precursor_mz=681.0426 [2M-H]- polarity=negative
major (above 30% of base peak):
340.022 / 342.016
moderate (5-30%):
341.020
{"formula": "C14H16BrNO4", "fragments": "340.022 C14H15BrNO4-", "rdbe": "7", "instrument": "Bruker timsTOF Pro 2", "collision_energy": "20/40/60 eV combined"}
